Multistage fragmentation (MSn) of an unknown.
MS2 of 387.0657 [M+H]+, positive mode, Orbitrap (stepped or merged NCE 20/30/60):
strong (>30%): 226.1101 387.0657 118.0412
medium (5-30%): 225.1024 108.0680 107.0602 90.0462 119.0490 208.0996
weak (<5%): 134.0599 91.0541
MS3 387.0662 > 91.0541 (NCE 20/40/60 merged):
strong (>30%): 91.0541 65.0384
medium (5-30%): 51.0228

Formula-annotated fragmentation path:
C20H17Cl2N2O2+ -(C13H10Cl2N2O2)-> C7H7+
Question: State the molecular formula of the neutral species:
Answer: C20H16Cl2N2O2
Question: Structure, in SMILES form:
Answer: O=C(NCc1ccccn1)c1ccc(COc2cc(Cl)ccc2Cl)cc1
